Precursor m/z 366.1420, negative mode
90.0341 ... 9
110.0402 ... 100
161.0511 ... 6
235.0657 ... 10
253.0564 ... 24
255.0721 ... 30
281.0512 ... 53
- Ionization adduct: [M-H]-
- Formula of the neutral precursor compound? C21H19F2N3O
- Which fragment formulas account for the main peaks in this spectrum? 255.0721 C15H9F2N2-; 253.0564 C15H7F2N2-; 235.0657 C15H8FN2-; 110.0402 C6H5FN-; 90.0341 C6H4N-
- Annotated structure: O=C(c1cnc2ccc(F)cc2c1Nc1cccc(F)c1)N1CCCCC1
- MS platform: Orbitrap ID-X
- CE: NCE 60
